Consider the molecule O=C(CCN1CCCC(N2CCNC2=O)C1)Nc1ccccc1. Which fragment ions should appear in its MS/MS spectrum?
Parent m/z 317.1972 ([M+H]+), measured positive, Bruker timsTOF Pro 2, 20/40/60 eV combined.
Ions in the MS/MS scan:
high (30-100%): 182.1295	317.1984	96.0818
mid (5-30%): 98.0975
low (0-5%): 84.0818	139.0875	99.0562
Ion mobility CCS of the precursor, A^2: 175.4
